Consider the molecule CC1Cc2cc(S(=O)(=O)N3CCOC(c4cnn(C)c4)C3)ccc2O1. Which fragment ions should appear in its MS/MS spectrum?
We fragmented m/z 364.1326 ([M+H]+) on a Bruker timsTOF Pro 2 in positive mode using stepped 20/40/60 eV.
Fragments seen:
79.054: 11 (C6H7+)
95.061: 11 (C5H7N2+)
107.061: 12 (C6H7N2+)
109.076: 14 (C6H9N2+)
133.066: 48 (C9H9O+)
136.087: 52 (C7H10N3+)
149.060: 23
150.103: 16 (C8H12N3+)
166.098: 18 (C8H12N3O+)
167.106: 100
197.028: 25 (C9H9O3S+)
364.133: 50 (C17H22N3O4S+)
Collision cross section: 189.8
